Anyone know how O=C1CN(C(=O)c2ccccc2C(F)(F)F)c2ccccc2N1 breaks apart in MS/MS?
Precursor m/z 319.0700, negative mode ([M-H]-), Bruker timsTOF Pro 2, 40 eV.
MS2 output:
strong (>30%): 145.0404 [C8H5N2O-] 145.0275 [C7H4F3-] 132.0331 [C7H4N2O-]
medium (5-30%): 319.0729 [C16H10F3N2O2-] 291.0742 [C15H10F3N2O-] 249.0673 [C15H9N2O2-] 231.0565 [C15H7N2O-]
weak (<5%): 259.0508 [C16H7N2O2-] 221.0714 [C14H9N2O-] 117.0453 [C7H5N2-]
CCS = 165.8
